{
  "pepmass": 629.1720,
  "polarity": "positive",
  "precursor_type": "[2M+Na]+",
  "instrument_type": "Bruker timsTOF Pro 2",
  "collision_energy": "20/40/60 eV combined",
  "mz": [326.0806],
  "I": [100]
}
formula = C16H14FNO4
precursor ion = C32H28F2N2NaO8+
